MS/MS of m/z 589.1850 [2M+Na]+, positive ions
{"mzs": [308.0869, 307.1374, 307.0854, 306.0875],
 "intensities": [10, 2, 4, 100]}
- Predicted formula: C14H18ClNO3
- Total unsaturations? 6
- Which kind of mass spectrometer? Bruker timsTOF Pro 2
- Energy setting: 60 eV
- CCS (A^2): 229.6
